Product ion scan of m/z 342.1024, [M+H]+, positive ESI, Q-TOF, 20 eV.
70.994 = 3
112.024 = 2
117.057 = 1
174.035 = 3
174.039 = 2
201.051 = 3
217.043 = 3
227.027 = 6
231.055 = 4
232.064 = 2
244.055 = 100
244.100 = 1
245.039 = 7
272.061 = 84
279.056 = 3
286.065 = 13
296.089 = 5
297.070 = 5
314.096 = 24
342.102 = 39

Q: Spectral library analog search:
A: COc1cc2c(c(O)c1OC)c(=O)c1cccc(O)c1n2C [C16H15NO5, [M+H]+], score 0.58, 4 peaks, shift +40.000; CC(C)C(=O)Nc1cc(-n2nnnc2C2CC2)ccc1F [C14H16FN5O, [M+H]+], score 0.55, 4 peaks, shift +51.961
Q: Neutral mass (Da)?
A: 341.0946
Q: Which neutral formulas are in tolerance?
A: C16H15N5O2S (+1.4 ppm), C18H16ClN3O2 (+5.9 ppm), C13H17Cl2N7 (+8.4 ppm), C11H13F2N9S (-9.2 ppm), C14H25Cl2NO2S (-9.3 ppm); 80 CHNOPSFCl formulas within 10 ppm
Q: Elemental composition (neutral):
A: C16H15N5O2S
Q: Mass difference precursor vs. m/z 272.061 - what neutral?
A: C4H6O
Q: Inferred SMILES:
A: NC(=O)c1cccc(-c2nc(-c3cn(C4CCC4O)nn3)cs2)c1
